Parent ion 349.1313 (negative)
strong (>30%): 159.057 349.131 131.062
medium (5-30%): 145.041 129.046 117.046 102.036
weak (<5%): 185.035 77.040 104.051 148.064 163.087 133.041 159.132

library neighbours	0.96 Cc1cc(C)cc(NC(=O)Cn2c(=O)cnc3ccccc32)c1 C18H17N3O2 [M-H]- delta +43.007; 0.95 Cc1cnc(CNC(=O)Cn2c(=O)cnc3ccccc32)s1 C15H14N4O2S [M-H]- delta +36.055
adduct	[M-H]-
formula	C19H18N4O3
smiles	CC(=O)N(C)c1ccc(NC(=O)Cn2c(=O)cnc3ccccc32)cc1
name	N-methyl-N-{4-[2-(2-oxo-1,2-dihydroquinoxalin-1-yl)acetamido]phenyl}acetamide
instrument	Bruker timsTOF Pro 2
collision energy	stepped 20/40/60 eV
ccs	189.2
